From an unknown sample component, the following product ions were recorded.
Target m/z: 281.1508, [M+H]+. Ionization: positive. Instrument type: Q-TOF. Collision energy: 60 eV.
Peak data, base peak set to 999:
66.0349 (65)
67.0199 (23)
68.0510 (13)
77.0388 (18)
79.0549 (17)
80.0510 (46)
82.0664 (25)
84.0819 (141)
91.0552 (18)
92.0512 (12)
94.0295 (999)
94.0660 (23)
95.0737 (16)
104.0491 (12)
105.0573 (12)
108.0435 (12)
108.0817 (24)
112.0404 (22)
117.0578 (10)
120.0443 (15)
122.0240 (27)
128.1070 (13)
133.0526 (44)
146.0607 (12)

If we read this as [M+H]+, the neutral should be 281.1508 - 1.0073 = 280.1435 Da.
formula_candidates=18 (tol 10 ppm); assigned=C14H20N2O4; error=+4.3 ppm; rdbe=6
Working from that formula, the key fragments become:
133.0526 C8H7NO+, loss of C6H14NO3
94.0295 C5H4NO+, loss of C9H17NO3
84.0819 C5H10N+, loss of C9H11NO4
80.0510 C5H6N+, loss of C9H15NO4
66.0349 C4H4N+, loss of C10H17NO4
Rough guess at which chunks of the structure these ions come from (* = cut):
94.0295 *c1ncccc1O
80.0510 *c1cccnc1*
Hit: 2-[6-(methoxymethyl)-2,2-dimethylmorpholine-4-carbonyl]pyridin-3-ol, C14H20N2O4, COCC1CN(C(=O)c2ncccc2O)CC(C)(C)O1
